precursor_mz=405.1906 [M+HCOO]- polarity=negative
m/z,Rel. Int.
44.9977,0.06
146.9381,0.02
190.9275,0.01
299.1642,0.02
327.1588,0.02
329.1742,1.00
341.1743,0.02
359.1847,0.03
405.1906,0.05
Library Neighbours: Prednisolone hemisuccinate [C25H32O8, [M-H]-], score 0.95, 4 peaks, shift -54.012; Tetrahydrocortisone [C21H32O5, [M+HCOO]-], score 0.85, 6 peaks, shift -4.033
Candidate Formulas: C19H27F3O3 (+3.2 ppm), C21H28O5 (-3.5 ppm), C12H30F2N6S2 (-4.8 ppm); 26 CHNOPSFCl formulas within 5 ppm
Formula: C21H28O5
Precursor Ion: C22H29O7-
Class: Hydroxysteroids
Groups: ketone; alcohol; steroid-type tetracycle
Name: prednisolone
Smiles: CC12C=CC(=O)C=C1CCC1C2C(O)CC2(C)C1CCC2(O)C(=O)CO
Instrument: Orbitrap ID-X
Collision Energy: 20% (normalized)
